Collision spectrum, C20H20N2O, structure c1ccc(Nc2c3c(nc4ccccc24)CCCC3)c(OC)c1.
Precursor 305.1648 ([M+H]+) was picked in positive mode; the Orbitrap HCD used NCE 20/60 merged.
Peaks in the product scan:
msms:
- mz: 183.092
  intensity: 63
  label: "C12H11N2+"
- mz: 197.107
  intensity: 37
  label: "C13H13N2+"
- mz: 245.107
  intensity: 116
  label: "C17H13N2+"
- mz: 261.102
  intensity: 23
  label: "C17H13N2O+"
- mz: 273.139
  intensity: 458
  label: "C19H17N2+"
- mz: 275.118
  intensity: 78
  label: "C18H15N2O+"
- mz: 289.134
  intensity: 124
  label: "C19H17N2O+"
- mz: 305.165
  intensity: 999
  label: "C20H21N2O+"
